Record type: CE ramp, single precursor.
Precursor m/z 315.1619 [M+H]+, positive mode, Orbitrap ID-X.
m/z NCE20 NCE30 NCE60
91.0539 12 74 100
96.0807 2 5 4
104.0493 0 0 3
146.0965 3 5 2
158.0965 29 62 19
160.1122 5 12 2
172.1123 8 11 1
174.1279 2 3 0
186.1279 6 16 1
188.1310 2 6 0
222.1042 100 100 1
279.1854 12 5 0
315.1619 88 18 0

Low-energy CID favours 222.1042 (C13H17ClN+), whereas high-energy CID favours 91.0539 (C7H7+).
{"fragments": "279.1854 C19H23N2+; 222.1042 C13H17ClN+; 186.1279 C13H16N+; 172.1123 C12H14N+; 160.1122 C11H14N+; 158.0965 C11H12N+; 91.0539 C7H7+", "formula": "C19H23ClN2", "smiles": "ClC1(CNc2ccccc2)CCN(Cc2ccccc2)CC1"}
